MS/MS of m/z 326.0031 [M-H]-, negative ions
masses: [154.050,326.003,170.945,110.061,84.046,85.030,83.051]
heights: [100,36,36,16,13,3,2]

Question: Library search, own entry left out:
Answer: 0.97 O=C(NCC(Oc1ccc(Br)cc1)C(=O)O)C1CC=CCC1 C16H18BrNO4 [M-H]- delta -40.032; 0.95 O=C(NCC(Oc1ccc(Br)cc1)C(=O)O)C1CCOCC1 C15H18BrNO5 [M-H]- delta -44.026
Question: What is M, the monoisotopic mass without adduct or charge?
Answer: 327.0106
Question: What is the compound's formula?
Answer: C13H14BrNO4
Question: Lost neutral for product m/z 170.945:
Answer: C7H9NO3
Question: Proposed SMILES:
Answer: O=C(NCC(Oc1ccc(Br)cc1)C(=O)O)C1CC1
Question: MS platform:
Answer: Bruker timsTOF Pro 2
Question: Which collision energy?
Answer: 20 eV
Question: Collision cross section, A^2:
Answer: 171.8
